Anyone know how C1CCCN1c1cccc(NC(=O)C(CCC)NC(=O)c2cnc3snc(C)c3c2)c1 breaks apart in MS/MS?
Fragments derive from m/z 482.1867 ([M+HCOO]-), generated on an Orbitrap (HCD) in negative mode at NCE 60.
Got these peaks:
peak 41.9981 / 13
peak 81.9752 / 13
peak 123.0018 / 17
peak 149.0173 / 69
peak 151.0329 / 4
peak 161.1078 / 100
peak 173.0046 / 3
peak 175.0870 / 4
peak 188.0281 / 7
peak 190.0074 / 4
peak 200.0282 / 18
peak 203.0152 / 42
peak 204.0231 / 14
peak 230.0752 / 5
peak 231.0102 / 14
peak 243.1007 / 4
peak 246.0701 / 5
peak 248.0857 / 3
peak 274.0651 / 15
peak 286.1557 / 5
